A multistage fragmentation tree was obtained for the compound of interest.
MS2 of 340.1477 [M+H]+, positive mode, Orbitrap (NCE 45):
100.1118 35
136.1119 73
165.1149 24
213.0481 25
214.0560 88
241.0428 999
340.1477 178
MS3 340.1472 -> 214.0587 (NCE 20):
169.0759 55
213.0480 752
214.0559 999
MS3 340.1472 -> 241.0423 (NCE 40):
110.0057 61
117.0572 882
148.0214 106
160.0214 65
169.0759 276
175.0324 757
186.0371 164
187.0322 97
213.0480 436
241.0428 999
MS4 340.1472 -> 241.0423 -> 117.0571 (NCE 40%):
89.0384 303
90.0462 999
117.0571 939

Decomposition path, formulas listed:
C19H22N3OS+ -(C6H13N)-> C13H9N2OS+
Question: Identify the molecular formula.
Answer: C19H21N3OS
Question: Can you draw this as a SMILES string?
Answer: CC1CCN(C(=O)Cc2csc3nc(-c4ccccc4)cn23)CC1
